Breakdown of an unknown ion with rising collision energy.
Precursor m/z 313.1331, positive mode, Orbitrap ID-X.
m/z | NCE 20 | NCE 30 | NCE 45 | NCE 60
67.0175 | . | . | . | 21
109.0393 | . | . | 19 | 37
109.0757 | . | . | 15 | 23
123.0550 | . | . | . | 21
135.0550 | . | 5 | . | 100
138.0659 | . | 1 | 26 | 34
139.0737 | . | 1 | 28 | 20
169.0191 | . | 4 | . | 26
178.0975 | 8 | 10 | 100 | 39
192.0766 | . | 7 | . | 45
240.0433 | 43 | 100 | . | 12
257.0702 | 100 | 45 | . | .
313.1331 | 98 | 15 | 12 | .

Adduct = [M+H]+
Fragments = 257.0702 C9H13N4O3S+, 240.0433 C9H10N3O3S+, 178.0975 C9H12N3O+
Formula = C13H20N4O3S
Name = N-(BUTAN-2-YL)-2,5-DIMETHYL-4-(5-METHYL-1,3,4-OXADIAZOL-2-YL)-1H-PYRROLE-3-SULFONAMIDE
Smiles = CCC(C)NS(=O)(=O)c1c(C)[nH]c(C)c1-c1nnc(C)o1
